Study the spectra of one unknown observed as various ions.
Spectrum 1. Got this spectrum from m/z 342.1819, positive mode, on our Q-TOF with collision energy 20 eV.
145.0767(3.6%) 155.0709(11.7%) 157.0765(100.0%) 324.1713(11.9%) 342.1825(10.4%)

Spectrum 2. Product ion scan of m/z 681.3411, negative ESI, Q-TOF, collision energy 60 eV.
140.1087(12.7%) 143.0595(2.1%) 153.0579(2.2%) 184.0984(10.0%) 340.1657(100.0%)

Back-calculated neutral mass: 341.1746 from 342.1819 as [M+H]+; 341.1742 from 681.3411 as [2M-H]-.
1. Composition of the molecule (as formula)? C19H23N3O3
2. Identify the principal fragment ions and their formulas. from the [M+H]+ precursor, 324.1713 C19H22N3O2+; 157.0765 C10H9N2+; 155.0709 C8H11O3+; 145.0767 C9H9N2+
3. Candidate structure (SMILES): CN(Cc1cnn(-c2ccccc2)c1)C(=O)C1CCCC(C(=O)O)C1
4. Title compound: 3-{methyl[(1-phenyl-1H-pyrazol-4-yl)methyl]carbamoyl}cyclohexane-1-carboxylic acid
